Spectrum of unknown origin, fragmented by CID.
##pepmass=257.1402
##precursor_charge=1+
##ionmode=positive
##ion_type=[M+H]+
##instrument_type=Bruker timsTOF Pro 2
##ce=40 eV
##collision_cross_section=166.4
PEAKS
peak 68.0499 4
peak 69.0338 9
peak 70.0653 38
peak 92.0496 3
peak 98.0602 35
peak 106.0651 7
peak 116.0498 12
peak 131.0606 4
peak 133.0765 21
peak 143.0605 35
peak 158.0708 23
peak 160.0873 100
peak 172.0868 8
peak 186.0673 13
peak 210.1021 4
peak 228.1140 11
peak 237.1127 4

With [M+H]+ as the ion type, we get M = 257.1402 - 1.0073 = 256.1329.
Filtering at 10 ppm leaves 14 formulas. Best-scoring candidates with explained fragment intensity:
C14H16N4O +2.0 ppm, 99%
C11H17FN4O2 -2.5 ppm, 43%
C12H21N2O2P -4.5 ppm, 73%
C13H21ClN2O -5.1 ppm, 36%
C7H13FN10 +8.0 ppm, 77%
Note: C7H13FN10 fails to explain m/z 186.0673, but C14H16N4O accounts for it as C10H8N3O+.
On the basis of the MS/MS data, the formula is C14H16N4O (+2.0 ppm; 9 rings and double bonds).
Major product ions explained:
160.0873 C9H10N3+, loss of C5H7NO
158.0708 C9H8N3+, loss of C5H9NO
143.0605 C9H7N2+, loss of C5H10N2O
98.0602 C5H8NO+, loss of C9H9N3
70.0653 C4H8N+, loss of C10H9N3O; pyrrolinium (proline/pyrrolidine immonium)
Which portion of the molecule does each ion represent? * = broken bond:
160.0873 *Nc1cccc(-c2cc[nH]n2)c1
158.0708 *Nc1cccc(-c2cc[nH]n2)c1
143.0605 *c1cccc(-c2cc[nH]n2)c1
98.0602 *C(=O)C1CCNC1
Result: N-[3-(1H-pyrazol-3-yl)phenyl]pyrrolidine-3-carboxamide | C14H16N4O | C1CNCC1C(=O)Nc1cccc(-c2cc[nH]n2)c1
